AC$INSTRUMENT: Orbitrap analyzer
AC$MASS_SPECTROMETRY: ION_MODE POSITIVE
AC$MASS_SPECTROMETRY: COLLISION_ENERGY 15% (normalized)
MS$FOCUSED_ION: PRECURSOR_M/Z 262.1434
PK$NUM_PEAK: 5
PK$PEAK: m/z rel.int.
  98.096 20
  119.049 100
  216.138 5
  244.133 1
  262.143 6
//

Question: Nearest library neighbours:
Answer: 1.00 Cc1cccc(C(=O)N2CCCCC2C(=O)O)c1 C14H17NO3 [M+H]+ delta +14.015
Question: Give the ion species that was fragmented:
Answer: [M+H]+
Question: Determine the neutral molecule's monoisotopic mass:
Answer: 261.1365
Question: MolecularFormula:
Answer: C15H19NO3
Question: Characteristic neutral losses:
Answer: CH2O2 (formic acid (or H2O + CO)) to 216.138
Question: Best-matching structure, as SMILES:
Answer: Cc1ccccc1C(=O)NC1(C(=O)O)CCCCC1
